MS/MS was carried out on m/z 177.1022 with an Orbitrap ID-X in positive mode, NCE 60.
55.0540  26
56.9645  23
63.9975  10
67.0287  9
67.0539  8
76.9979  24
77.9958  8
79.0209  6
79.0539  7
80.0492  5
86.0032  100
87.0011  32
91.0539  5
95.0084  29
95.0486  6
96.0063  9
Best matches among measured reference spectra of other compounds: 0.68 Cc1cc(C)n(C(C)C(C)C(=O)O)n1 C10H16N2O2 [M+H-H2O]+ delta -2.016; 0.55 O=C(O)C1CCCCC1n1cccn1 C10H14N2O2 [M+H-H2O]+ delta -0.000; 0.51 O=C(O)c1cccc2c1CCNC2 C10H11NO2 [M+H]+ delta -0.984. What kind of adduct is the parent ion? [M+H-H2O]+. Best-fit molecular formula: C10H14N2O2. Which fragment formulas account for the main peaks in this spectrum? 67.0539 C5H7+, 67.0287 C3H3N2+, 55.0540 C4H7+. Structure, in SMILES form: O=C(O)c1cc(C2CCCCC2)[nH]n1.
